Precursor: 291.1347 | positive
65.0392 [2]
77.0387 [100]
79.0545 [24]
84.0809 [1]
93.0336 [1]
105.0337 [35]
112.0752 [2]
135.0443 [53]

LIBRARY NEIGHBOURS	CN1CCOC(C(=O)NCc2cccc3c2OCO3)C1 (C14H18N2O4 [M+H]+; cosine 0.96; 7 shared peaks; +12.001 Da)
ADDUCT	[M+H]+
NEUTRAL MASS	290.1267
FORMULA	C15H18N2O4
FRAGMENTS	135.0443 C8H7O2+; 105.0337 C7H5O+; 79.0545 C6H7+; 77.0387 C6H5+
SMILES	CN1CCC(C(=O)NCc2cccc3c2OCO3)CC1=O
INSTRUMENT	Bruker timsTOF Pro 2
COLLISION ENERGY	60 eV
CCS	166.8
